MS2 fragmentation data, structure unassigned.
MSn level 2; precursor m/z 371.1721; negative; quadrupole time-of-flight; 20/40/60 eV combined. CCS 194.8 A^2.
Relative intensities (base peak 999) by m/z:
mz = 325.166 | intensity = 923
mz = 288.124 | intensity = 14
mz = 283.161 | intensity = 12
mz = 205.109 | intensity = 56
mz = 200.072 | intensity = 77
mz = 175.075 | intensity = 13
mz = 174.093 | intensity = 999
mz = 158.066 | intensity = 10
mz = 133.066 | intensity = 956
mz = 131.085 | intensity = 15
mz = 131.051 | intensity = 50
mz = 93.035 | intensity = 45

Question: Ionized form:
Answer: [M+HCOO]-
Question: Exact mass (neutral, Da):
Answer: 326.1743
Question: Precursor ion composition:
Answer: C19H23N4O4-
Question: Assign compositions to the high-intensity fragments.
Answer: 325.166 C18H21N4O2-, 200.072 C12H10NO2-, 174.093 C11H12NO-, 133.066 C9H9O-, 131.051 C9H7O-
Question: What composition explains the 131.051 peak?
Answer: C9H7O-
Question: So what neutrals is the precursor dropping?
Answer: CH2O2 (formic acid from the adduct) to 325.166
Question: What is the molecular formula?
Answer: C18H22N4O2
Question: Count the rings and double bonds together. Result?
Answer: 10
Question: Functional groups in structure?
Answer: urea, benzene ring, furan, pyrazole
Question: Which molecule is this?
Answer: 3-[(1,3-dimethyl-1H-pyrazol-5-yl)methyl]-1-[(1R)-1-(3-methyl-1-benzofuran-2-yl)ethyl]urea
Question: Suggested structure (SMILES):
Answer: Cc1cc(CNC(=O)NC(C)c2oc3ccccc3c2C)n(C)n1
